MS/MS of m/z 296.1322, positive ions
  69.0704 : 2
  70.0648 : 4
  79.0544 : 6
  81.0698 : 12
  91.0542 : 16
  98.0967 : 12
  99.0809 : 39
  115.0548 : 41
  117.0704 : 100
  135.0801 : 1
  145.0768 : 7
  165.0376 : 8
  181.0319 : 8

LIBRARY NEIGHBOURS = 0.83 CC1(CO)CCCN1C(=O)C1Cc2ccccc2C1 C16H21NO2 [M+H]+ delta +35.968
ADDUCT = [M+H]+
FORMULA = C15H21NO3S
PRECURSOR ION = C15H22NO3S+
FRAGMENTS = 117.0704 C9H9+, 115.0548 C9H7+, 99.0809 C6H11O+, 91.0542 C7H7+, 81.0698 C6H9+
SMILES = CC(NS(=O)(=O)c1ccc2c(c1)CCC2)C1CCCO1
NAME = N-[1-(oxolan-2-yl)ethyl]-2,3-dihydro-1H-indene-5-sulfonamide
INSTRUMENT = Bruker timsTOF Pro 2
COLLISION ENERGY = 40 eV
CCS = 166.0
